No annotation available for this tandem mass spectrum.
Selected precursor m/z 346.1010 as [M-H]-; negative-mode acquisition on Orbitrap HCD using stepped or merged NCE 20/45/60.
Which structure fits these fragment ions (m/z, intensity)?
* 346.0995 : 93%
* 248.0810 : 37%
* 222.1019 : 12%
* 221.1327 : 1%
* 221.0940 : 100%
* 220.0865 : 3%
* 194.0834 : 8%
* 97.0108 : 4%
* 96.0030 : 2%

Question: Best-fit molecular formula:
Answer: C20H17N3OS
Question: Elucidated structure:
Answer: Cc1ccc2nc(-c3ccc(NC(=O)Cc4cccs4)cc3)[nH]c2c1
Question: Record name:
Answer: N-[4-(5-methyl-1H-benzimidazol-2-yl)phenyl]-2-(2-thienyl)acetamide
